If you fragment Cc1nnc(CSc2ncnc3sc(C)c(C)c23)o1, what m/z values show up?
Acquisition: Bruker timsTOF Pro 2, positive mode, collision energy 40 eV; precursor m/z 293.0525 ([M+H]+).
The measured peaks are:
136.022 (5), 163.033 (100, C8H7N2S+), 168.996 (9), 175.033 (10), 176.039 (5), 180.989 (20, C7H5N2S2+), 195.005 (44, C8H7N2S2+), 196.012 (56, C8H8N2S2+), 202.044 (12), 209.021 (48, C9H9N2S2+), 235.023 (5), 237.016 (15)
CCS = 160.1
